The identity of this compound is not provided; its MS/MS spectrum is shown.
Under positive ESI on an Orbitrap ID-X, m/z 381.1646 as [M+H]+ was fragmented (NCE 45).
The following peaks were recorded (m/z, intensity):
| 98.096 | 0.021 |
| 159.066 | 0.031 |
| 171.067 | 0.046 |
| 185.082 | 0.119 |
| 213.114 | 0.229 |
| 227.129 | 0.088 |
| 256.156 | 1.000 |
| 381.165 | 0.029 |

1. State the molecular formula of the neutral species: C17H19F3N6O
2. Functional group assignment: urea, pyrrolidine, imidazole, trifluoromethyl
3. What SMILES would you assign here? [nH]1ccc2c1ncc1ncc(C3CN(C(=O)NCC(F)(F)F)CC3CC)n12
4. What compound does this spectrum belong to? Upadacitinib
